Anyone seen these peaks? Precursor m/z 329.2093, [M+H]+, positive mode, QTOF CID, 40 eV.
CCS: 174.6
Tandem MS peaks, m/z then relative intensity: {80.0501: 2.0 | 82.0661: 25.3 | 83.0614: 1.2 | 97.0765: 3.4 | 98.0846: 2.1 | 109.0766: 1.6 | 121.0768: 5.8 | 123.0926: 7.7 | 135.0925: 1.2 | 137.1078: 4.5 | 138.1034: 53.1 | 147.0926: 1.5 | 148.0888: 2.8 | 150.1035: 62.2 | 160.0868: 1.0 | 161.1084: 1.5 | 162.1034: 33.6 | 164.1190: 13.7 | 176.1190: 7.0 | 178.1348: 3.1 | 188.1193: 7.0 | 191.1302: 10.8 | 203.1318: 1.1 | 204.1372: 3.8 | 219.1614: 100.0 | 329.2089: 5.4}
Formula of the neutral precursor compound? C17H24N6O
Suggested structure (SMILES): Cc1nc(C)c(C)c(N2CCN(C)C(c3nc(C4CC4)no3)C2)n1
